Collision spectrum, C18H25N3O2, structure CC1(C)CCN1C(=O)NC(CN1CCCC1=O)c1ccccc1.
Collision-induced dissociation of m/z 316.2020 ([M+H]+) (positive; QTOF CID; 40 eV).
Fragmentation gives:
105.070 3 "C8H9+"
120.082 6 "C8H10N+"
131.086 3 "C10H11+"
159.081 3 "C11H11O+"
160.113 6 "C11H14N+"
170.097 8 "C12H12N+"
171.081 3 "C12H11O+"
188.108 100 "C12H14NO+"
CCS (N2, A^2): 254.0
